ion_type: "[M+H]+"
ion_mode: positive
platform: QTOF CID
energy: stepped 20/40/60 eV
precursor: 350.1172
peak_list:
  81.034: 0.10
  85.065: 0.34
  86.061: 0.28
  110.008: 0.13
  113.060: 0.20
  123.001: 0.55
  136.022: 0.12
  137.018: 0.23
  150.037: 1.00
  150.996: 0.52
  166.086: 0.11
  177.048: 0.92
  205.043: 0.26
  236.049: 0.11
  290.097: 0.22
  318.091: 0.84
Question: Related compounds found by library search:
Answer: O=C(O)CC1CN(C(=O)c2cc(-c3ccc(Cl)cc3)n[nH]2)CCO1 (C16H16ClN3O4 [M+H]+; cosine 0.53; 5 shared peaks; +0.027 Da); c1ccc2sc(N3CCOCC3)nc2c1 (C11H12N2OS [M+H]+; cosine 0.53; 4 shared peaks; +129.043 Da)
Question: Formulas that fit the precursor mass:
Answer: C16H19N3O4S (+0.8 ppm), C22H14F3N (+6.0 ppm), C12H12F5N7 (+7.1 ppm), C11H25FNO6PS (-7.2 ppm); 83 CHNOPSFCl formulas within 10 ppm
Question: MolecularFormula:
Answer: C16H19N3O4S
Question: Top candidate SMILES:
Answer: COC(C(=O)N1CCOCC1c1nc(-c2cccs2)no1)C1CC1
